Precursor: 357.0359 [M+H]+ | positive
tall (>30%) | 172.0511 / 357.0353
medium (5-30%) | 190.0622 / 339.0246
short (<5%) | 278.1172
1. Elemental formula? C16H13BrN4O
2. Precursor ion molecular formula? C16H14BrN4O+
3. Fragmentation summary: 339.0246 C16H12BrN4+, 172.0511 C9H6N3O+
4. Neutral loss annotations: H2O (water) to 339.0246
5. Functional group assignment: amide, benzene ring, aryl bromide
6. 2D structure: Cc1ccc(NC(=O)c2ncn(-c3ccccc3)n2)c(Br)c1
7. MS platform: Bruker timsTOF Pro 2
8. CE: 20 eV
